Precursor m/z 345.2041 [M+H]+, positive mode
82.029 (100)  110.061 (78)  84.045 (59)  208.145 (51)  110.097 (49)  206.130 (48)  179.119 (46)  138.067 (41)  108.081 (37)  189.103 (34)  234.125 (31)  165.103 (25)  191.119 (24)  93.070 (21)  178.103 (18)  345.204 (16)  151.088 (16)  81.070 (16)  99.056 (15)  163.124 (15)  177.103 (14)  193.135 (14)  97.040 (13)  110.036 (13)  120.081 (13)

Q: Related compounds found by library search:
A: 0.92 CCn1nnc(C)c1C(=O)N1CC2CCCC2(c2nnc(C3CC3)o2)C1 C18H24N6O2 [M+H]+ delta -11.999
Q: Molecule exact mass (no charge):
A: 344.1961
Q: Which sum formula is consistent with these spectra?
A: C17H24N6O2
Q: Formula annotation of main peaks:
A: 208.145 C11H18N3O+, 206.130 C11H16N3O+, 179.119 C10H15N2O+, 110.097 C7H12N+, 82.029 C4H4NO+
Q: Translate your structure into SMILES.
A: CCc1nnc(C23CCCC2CN(C(=O)c2c(C)nnn2CC)C3)o1
Q: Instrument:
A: Bruker timsTOF Pro 2
Q: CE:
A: 40 eV
Q: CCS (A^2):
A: 182.4
